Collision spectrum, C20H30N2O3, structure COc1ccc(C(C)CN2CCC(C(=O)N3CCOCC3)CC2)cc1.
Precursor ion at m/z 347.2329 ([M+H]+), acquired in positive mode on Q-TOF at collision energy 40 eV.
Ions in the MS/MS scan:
large (above 30% of base peak) at m/z 121.065 [C8H9O+]; 149.097 [C10H13O+].
medium (5-30%) at m/z 91.054 [C7H7+]; 260.165 [C16H22NO2+].
small (below 5%) at m/z 347.233 [C20H31N2O3+].
